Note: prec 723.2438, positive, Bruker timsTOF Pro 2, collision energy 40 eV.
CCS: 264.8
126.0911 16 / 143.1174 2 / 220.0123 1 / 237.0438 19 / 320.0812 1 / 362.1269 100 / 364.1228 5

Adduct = [2M+H]+
Formula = C18H20ClN3O3
Precursor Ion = C36H41Cl2N6O6+
Fragments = 362.1269 C18H21ClN3O3+; 126.0911 C7H12NO+
Smiles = CC(C)N1CC(NC(=O)Cc2coc(-c3ccc(Cl)cc3)n2)CC1=O
